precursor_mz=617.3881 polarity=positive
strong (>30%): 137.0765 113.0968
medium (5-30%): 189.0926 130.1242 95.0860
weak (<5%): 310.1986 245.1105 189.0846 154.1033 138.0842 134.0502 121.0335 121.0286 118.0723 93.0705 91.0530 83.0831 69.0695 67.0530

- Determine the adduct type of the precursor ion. [2M+H]+
- Neutral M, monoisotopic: 308.1900
- Candidate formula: C17H25FN2O2
- Major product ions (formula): 137.0765 C9H10F+, 130.1242 C7H16NO+, 113.0968 C7H13O+, 95.0860 C7H11+
- Which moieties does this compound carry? urea, benzene ring, aryl fluoride
- Structure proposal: Cc1cc(CNC(=O)NC(C)C2CCOCC2)cc(C)c1F
- Which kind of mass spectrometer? Bruker timsTOF Pro 2
- Which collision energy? 60 eV
- CCS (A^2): 250.0
